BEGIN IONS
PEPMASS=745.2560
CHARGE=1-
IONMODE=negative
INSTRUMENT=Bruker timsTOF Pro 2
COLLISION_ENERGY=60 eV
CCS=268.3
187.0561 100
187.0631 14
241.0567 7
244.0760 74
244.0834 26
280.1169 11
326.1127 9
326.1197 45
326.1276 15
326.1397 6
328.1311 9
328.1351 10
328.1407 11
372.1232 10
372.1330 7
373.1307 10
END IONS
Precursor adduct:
[2M-H]-
Anyone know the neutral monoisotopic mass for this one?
373.1326
What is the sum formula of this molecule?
C20H20FNO5
Annotate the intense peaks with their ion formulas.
328.1351 C19H19FNO3-, 326.1197 C19H17FNO3-, 187.0561 C12H8FO-
Putative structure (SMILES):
O=C(O)CN(C(=O)c1ccc(Oc2cccc(F)c2)cc1)C1CCOCC1
